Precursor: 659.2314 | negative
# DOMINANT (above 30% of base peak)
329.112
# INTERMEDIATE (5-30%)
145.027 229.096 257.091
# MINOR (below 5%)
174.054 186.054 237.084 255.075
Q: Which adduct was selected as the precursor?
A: [2M-H]-
Q: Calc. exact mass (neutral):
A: 330.1191
Q: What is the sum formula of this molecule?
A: C15H17F3N2O3
Q: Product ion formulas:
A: 329.112 C15H16F3N2O3-; 257.091 C12H12F3N2O-; 145.027 C7H4F3-
Q: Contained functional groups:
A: carboxylic acid, amide, tertiary amine, benzene ring, piperazine, trifluoromethyl
Q: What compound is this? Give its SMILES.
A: C(CN1CCN(C(=O)c2ccc(C(F)(F)F)cc2)CC1)C(=O)O
Q: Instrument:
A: Bruker timsTOF Pro 2
Q: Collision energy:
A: 20/40/60 eV combined
Q: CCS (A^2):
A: 241.9
